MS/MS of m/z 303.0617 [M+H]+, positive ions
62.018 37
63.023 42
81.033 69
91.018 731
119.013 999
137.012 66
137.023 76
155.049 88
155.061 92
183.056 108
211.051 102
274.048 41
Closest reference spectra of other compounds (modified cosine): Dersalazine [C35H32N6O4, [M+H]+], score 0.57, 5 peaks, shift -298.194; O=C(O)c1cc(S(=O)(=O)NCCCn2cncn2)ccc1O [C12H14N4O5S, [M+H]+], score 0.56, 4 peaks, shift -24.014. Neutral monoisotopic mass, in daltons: 302.0539. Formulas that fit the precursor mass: C10H7ClN10 (+0.2 ppm), C13H16FO3PS (+0.8 ppm), C14H10N2O6 (+1.8 ppm), C17H9F3O2 (-3.4 ppm), C17H15ClOS (+4.0 ppm); 34 CHNOPSFCl formulas within 5 ppm. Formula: C14H10N2O6. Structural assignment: O=C(O)c1cc(N=Nc2ccc(O)c(C(=O)O)c2)ccc1O. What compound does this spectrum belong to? Olsalazine. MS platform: Orbitrap ID-X. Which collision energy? 60% (normalized).
